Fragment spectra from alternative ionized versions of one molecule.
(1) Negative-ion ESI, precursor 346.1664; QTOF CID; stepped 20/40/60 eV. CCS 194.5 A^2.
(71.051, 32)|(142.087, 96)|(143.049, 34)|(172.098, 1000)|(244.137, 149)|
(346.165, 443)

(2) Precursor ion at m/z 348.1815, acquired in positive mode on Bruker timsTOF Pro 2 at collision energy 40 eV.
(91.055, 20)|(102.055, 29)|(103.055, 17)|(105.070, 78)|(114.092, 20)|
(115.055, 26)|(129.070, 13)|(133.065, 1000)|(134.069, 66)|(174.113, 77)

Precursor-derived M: 347.1737 from 346.1664 as [M-H]-, 347.1742 from 348.1815 as [M+H]+.
{"formula": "C19H25NO5", "fragments": "from the [M+H]+ precursor, 174.113 C8H16NO3+; 133.065 C9H9O+; 105.070 C8H9+", "smiles": "C(CN(C(=O)CC1OCCc2ccccc21)C1CCOCC1)C(=O)O"}
